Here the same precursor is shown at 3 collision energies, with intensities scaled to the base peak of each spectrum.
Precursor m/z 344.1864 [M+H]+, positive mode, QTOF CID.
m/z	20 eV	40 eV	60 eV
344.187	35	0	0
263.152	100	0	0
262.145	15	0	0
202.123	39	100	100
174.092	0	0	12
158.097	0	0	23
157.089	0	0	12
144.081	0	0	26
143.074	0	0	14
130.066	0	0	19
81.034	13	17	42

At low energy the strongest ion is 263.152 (C15H21NO3+), but at high energy 202.123 (C13H16NO+) outgrows it.
{"fragments": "263.152 C15H21NO3+, 262.145 C15H20NO3+, 202.123 C13H16NO+, 174.092 C11H12NO+, 158.097 C11H12N+, 157.089 C11H11N+, 144.081 C10H10N+, 143.074 C10H9N+", "formula": "C20H25NO4", "smiles": "OC(COCc1ccco1)CN1CC2(CCOCC2)c2ccccc21"}
